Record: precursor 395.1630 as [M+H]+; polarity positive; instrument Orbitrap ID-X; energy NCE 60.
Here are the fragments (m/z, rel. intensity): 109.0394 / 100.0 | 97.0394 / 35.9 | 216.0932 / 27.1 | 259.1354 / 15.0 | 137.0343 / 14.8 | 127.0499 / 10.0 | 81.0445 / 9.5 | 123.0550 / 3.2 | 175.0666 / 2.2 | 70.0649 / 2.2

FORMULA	C20H19FN6O2
PRECURSOR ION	C20H20FN6O2+
FRAGMENTS	216.0932 C12H11FN3+; 109.0394 C5H5N2O+; 97.0394 C4H5N2O+
SMILES	O=C(Cn1ncccc1=O)N1CCN(c2ncnc(-c3ccccc3)c2F)CC1
